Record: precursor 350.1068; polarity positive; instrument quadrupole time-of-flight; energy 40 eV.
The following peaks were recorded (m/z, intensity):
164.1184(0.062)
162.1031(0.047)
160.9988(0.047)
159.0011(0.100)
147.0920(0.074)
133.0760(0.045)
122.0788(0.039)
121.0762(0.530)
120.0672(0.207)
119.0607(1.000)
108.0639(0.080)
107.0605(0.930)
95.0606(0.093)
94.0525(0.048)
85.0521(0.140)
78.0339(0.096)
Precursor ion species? [M+H]+
MolecularFormula: C17H17ClFN3O2
Connectivity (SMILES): O=C(COc1ccc(F)cc1Cl)N1CCN(c2ccccn2)CC1
